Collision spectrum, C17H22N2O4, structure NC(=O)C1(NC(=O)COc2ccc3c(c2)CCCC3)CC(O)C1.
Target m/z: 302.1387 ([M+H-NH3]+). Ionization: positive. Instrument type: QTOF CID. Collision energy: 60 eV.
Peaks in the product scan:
MZ: 91.0552; abundance: 100; label: C7H7+
MZ: 98.0604; abundance: 3; label: C5H8NO+
MZ: 103.0542; abundance: 4; label: C8H7+
MZ: 105.0712; abundance: 11; label: C8H9+
MZ: 107.0501; abundance: 3; label: C7H7O+
MZ: 115.0552; abundance: 20; label: C9H7+
MZ: 116.0632; abundance: 28; label: C9H8+
MZ: 128.0628; abundance: 5; label: C10H8+
MZ: 129.0708; abundance: 19; label: C10H9+
MZ: 131.0866; abundance: 15; label: C10H11+
Collision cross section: 176.2
